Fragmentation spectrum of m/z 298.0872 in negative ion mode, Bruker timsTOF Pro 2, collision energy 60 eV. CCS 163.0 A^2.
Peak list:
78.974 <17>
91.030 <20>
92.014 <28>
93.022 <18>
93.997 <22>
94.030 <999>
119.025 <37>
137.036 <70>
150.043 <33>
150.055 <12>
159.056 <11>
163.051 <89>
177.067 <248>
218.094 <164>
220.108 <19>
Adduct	[M-H]-
Formula	C12H17N3O4S
Smiles	CS(=O)(=O)N1CCC(CNC(=O)c2cccnc2O)C1
Name	2-hydroxy-N-[(1-methanesulfonylpyrrolidin-3-yl)methyl]pyridine-3-carboxamide
